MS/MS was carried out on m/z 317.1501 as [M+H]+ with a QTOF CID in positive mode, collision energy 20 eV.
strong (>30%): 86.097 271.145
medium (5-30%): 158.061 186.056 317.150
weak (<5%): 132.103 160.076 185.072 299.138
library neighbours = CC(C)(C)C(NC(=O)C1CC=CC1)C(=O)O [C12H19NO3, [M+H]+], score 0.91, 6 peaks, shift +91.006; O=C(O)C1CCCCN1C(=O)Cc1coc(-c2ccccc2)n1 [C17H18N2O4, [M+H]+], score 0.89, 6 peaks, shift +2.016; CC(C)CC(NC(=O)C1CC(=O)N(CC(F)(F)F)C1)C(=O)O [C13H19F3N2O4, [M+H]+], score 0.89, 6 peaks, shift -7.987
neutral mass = 316.1423
formula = C17H20N2O4
smiles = CCCC(C)(NC(=O)Cc1coc(-c2ccccc2)n1)C(=O)O
